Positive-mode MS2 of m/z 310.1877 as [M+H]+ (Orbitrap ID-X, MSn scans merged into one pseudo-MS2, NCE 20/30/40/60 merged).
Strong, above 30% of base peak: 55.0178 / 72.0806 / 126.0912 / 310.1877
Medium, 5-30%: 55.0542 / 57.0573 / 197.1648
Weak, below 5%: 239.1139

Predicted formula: C14H23N5O3. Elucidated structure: CC(C)(CNC(=O)CCn1cc([N+](=O)[O-])cn1)N1CCCC1.
